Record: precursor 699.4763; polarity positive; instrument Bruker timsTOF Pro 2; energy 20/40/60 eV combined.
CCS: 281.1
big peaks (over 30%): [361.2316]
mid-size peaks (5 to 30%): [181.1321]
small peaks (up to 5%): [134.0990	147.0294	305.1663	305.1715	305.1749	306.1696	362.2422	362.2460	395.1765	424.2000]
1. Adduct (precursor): [2M+Na]+
2. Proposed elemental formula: C16H30N6O2
3. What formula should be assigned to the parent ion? C32H60N12NaO4+
4. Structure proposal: CC(C)(O)CN1CCN(C(=O)NCc2ncnn2C(C)(C)C)CC1
